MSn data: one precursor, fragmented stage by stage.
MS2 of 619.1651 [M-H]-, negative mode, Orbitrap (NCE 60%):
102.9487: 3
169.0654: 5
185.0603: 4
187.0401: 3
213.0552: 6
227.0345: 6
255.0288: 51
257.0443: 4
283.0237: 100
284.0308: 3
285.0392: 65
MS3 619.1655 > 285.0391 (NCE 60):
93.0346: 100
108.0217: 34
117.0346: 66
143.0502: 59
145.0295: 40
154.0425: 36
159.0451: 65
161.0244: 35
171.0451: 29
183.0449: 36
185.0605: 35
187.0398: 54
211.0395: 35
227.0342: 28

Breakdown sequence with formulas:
C29H31O15- -(C14H22O9)-> C15H9O6-
Formula	C29H32O15
Class	Flavonoids / Flavonoid glycosides
Smiles	O(C(C)=O)C1C(C)OC(Oc2c(-c3ccc(O)cc3)oc3cc(OC4OC(C)C(O)C(O)C4O)cc(O)c3c2=O)C(O)C1O
